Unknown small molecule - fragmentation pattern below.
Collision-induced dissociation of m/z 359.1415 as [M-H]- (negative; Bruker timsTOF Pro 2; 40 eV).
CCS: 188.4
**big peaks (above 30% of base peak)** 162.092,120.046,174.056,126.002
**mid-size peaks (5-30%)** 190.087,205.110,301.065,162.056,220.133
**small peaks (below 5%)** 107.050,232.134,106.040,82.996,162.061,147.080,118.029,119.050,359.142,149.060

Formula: C19H24N2O3S
Smiles: COc1ccc(C(NC(=O)CCNC(=O)c2ccsc2)C(C)C)cc1
